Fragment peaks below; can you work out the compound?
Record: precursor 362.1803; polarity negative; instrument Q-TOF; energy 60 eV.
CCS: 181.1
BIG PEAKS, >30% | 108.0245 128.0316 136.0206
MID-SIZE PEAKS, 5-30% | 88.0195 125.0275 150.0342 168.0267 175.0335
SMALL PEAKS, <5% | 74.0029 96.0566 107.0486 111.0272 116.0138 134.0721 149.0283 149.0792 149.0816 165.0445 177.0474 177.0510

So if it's [M-H]-, the molecule itself is 362.1803 + 1.0073 = 363.1876 Da.
41 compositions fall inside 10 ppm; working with C18H23F2N5O (+1.4 ppm; RDBE 9).
Annotated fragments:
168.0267 C8H4F2NO-, loss of C10H18N4
136.0206 C7H3FNO-, loss of C11H19FN4
128.0316 C6H4F2N-, loss of C12H18N4O
108.0245 C6H3FN-, loss of C12H19FN4O
88.0195 C6H2N-, loss of C12H20F2N4O
Substructures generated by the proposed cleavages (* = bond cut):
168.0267 *CC(=O)Nc1cc(F)ccc1F
128.0316 *Nc1cc(F)ccc1F
The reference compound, CC(C)n1cnnc1C1CCCN(CC(=O)Nc2cc(F)ccc2F)C1, has the formula C18H23F2N5O.
